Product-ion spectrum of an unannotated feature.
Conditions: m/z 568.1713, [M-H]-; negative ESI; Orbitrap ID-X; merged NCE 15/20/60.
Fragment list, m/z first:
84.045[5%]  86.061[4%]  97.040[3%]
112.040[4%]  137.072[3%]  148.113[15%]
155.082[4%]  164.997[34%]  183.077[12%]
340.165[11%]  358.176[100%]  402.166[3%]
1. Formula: C26H27F4N3O7
2. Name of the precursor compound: Emricasan
3. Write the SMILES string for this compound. CC(NC(=O)C(=O)Nc1ccccc1C(C)(C)C)C(=O)NC(CC(=O)O)C(=O)COc1c(F)c(F)cc(F)c1F
